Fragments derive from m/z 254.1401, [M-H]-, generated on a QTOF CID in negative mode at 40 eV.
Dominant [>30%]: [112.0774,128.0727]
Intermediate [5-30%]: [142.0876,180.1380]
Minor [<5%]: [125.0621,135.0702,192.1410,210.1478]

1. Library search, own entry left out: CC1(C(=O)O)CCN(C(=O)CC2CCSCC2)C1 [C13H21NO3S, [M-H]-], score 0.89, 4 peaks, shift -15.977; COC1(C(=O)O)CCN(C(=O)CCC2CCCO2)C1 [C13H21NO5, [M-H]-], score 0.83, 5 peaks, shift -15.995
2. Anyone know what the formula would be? C13H21NO4
3. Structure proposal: N1(C(=O)CC2CCOCC2)CCC(C)(C(=O)O)C1
